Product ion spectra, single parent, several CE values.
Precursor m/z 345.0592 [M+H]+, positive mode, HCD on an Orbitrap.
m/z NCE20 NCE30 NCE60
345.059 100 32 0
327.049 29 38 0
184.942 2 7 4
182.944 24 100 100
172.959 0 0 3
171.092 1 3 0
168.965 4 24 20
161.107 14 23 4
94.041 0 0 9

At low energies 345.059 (C17H18BrN2O+) dominates the spectrum; 182.944 (C7H4BrO+) does so at high energies.
{"formula": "C17H17BrN2O", "smiles": "O=C(Nc1ccccc1N1CCCC1)c1ccccc1Br"}
